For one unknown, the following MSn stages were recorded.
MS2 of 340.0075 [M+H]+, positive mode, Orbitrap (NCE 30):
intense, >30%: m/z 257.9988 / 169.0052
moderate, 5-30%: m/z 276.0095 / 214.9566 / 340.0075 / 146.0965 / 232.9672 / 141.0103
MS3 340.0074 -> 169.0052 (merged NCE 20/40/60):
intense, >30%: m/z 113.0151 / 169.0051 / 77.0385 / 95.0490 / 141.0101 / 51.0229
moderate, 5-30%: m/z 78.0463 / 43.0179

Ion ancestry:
C11H15ClNO5S2+ -(C3H9NO3S2)-> C8H6ClO2+
Question: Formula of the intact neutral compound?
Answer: C11H14ClNO5S2
Question: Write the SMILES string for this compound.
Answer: Cc1c(C(=O)O)cc(Cl)cc1S(=O)(=O)NCC[S+](C)[O-]
Question: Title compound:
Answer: 5-chloro-3-[(2-methanesulfinylethyl)sulfamoyl]-2-methylbenzoic acid
